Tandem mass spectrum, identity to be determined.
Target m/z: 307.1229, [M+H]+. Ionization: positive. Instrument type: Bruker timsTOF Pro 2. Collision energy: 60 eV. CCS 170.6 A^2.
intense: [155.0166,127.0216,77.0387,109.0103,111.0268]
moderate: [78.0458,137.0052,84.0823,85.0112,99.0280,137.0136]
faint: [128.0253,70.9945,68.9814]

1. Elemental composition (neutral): C14H18N4O2S
2. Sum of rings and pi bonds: 8
3. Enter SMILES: n1(C2CCCN(Cc3cc(C(=O)O)sc3C)C2)cncn1
